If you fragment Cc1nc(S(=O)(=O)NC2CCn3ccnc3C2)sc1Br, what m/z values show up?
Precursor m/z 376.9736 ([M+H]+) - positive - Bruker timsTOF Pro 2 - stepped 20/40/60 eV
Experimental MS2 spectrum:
big peaks, above 30% of base peak | 109.076 [C6H9N2+], 200.049 [C7H10N3O2S+], 376.974 [C11H14BrN4O2S2+]
mid-size peaks, 5-30% | 81.046 [C4H5N2+], 107.061 [C6H7N2+], 121.077 [C7H9N2+], 136.088 [C7H10N3+], 177.933 [C4H5BrNS+]
small peaks, below 5% | 96.069 [C5H8N2+]
